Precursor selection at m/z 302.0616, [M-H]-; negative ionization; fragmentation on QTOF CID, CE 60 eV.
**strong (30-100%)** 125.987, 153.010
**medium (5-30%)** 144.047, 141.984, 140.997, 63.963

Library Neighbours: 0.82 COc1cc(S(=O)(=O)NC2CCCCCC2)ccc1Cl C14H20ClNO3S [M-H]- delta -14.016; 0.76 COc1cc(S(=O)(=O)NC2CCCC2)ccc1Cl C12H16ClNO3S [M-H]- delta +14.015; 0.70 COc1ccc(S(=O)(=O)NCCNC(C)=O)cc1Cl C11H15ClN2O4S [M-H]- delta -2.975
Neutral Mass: 303.0696
Formula: C13H18ClNO3S
Fragments: 125.987 C6H3ClO-; 63.963 O2S-
Rdbe: 5
Smiles: COc1cc(S(=O)(=O)NC2CCCCC2)ccc1Cl
